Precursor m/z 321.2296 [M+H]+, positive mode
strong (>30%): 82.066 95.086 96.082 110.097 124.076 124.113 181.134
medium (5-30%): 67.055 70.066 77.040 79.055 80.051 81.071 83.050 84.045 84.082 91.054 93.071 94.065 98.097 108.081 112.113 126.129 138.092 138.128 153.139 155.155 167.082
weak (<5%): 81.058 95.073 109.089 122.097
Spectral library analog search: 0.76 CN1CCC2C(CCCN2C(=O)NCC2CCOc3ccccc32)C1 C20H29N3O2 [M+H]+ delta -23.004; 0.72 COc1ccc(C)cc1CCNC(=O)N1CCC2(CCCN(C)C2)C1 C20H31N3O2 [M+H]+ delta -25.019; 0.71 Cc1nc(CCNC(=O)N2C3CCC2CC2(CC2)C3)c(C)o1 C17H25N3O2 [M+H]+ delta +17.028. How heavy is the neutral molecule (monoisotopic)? 320.2212. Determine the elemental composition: C17H28N4O2. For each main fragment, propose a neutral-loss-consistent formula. 181.134 C10H17N2O+; 124.113 C8H14N+; 124.076 C7H10NO+; 110.097 C7H12N+; 96.082 C6H10N+; 95.086 C7H11+; 84.045 C4H6NO+; 82.066 C5H8N+. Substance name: N-[2-(2,5-dimethyl-1,3-oxazol-4-yl)ethyl]-7-methyl-2,7-diazaspiro[4.5]decane-2-carboxamide. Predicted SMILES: Cc1nc(CCNC(=O)N2CCC3(CCCN(C)C3)C2)c(C)o1. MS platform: Bruker timsTOF Pro 2. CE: 60 eV. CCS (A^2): 182.2.
